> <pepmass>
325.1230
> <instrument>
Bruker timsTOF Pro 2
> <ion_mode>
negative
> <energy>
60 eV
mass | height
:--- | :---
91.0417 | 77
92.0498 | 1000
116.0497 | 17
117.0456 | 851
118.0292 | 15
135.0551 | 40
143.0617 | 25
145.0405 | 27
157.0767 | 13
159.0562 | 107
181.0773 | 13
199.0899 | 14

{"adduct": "[M-H]-", "neutral_mass": "326.1300", "formula": "C15H22N2O4S", "fragments": "159.0562 C9H7N2O-; 135.0551 C7H7N2O-; 117.0456 C7H5N2-; 92.0498 C6H6N-", "smiles": "CCS(=O)(=O)Nc1ccccc1C(=O)NC(C)C1CCCO1", "name": "2-ethanesulfonamido-N-[1-(oxolan-2-yl)ethyl]benzamide"}
